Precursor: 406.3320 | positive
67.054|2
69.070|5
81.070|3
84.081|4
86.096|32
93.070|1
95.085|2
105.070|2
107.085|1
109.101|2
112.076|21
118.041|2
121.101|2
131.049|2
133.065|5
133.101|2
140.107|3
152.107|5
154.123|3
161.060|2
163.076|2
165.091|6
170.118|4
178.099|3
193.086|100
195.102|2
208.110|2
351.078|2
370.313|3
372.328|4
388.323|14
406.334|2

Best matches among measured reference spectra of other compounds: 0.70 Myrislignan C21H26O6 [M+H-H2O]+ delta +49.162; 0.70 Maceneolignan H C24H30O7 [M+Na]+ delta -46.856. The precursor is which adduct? [M+H]+. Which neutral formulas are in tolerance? C18H43N7OS (-0.6 ppm), C25H43NO3 (+1.1 ppm), C23H45F2NS (+1.6 ppm), C22H44FNO4 (-1.8 ppm), C19H44N5O2P (+3.6 ppm); 7 CHNOPSFCl formulas within 5 ppm. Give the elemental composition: C25H43NO3. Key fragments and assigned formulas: 388.323 C25H42NO2+, 133.065 C9H9O+, 112.076 C6H10NO+, 86.096 C5H12N+, 69.070 C5H9+. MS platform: Orbitrap ID-X. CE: 30% (normalized).
